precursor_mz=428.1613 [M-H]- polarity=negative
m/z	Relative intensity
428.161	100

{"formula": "C25H23N3O4", "instrument": "Orbitrap ID-X", "collision_energy": "NCE 20%"}
